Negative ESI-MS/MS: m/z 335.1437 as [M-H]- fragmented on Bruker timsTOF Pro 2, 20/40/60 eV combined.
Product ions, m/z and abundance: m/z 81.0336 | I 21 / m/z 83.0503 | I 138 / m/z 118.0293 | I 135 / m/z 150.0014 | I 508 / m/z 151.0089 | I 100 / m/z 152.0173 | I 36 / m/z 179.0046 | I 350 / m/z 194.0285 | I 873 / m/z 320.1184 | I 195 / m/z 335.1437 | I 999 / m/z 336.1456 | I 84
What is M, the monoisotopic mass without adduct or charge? 336.1508. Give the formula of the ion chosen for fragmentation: C17H23N2O3S-. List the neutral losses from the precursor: CH3 (a methyl radical) to 320.1184. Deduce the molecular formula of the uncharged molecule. C17H24N2O3S. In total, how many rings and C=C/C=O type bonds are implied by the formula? 7. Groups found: urea, benzene ring, morpholine. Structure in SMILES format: CS(=O)c1ccc(CNC(=O)N2CCOC3(CCCC3)C2)cc1.
